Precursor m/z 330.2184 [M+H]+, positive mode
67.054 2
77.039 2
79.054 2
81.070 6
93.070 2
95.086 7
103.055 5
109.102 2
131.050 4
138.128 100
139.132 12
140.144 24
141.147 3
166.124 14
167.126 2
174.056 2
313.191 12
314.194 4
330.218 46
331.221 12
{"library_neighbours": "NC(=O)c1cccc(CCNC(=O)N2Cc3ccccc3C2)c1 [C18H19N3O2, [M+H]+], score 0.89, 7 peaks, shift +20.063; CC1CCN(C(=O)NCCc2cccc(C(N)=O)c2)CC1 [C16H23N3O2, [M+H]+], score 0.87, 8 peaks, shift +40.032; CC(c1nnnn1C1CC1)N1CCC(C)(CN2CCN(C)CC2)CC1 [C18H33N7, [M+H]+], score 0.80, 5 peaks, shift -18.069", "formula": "C19H27N3O2", "fragments": "166.124 C10H16NO+, 140.144 C9H18N+, 138.128 C9H16N+", "diagnostic_ions": "77.039 = phenyl", "smiles": "NC(=O)c1cccc(CCNC(=O)N2CCC3(CCCCC3)C2)c1", "instrument": "Bruker timsTOF Pro 2", "collision_energy": "stepped 20/40/60 eV", "ccs": "174.6"}
